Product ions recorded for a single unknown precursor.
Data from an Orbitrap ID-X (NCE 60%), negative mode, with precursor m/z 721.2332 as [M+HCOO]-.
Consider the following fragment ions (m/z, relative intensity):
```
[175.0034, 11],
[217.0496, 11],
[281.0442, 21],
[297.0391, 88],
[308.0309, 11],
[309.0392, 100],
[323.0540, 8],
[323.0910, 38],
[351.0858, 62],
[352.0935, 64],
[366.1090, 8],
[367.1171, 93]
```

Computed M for [M+HCOO]-: 721.2332 - 44.9982 = 676.2350
Searched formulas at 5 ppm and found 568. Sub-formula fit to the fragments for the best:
C36H38FN2O8P 0.0 ppm, 100%
C32H34F5N6O3P 0.0 ppm, 100%
C41H32F4N2O3 +0.1 ppm, 100%
C30H40N6O8S2 +0.1 ppm, 100%
C33H40O15 -2.5 ppm, 100%
Rather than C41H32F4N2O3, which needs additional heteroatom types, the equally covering C33H40O15 is selected (-2.5 ppm, RDBE 14).
So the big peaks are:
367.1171 C21H19O6-, loss of C13H22O11
366.1090 C21H18O6-, loss of C13H23O11
352.0935 C20H16O6-, loss of C14H25O11
351.0858 C20H15O6-, loss of C14H26O11
We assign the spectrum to Icariin, formula C33H40O15, SMILES c1(=O)c(OC2OC(C)C(O)C(O)C2O)c(-c2ccc(OC)cc2)oc2c(CC=C(C)C)c(OC3OC(CO)C(O)C(O)C3O)cc(O)c12.
Exact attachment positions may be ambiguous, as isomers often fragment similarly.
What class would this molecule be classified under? Flavonoid glycosides
